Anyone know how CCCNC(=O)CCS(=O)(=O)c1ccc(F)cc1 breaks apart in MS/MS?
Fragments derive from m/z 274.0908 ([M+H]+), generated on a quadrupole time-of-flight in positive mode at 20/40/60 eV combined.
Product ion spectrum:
-----
m/z: 75.023 Int.: 2
m/z: 94.995 Int.: 2
m/z: 95.030 Int.: 11
m/z: 114.092 Int.: 30
m/z: 115.002 Int.: 24
m/z: 142.997 Int.: 100
m/z: 215.018 Int.: 6
m/z: 274.091 Int.: 13
-----
CCS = 159.1
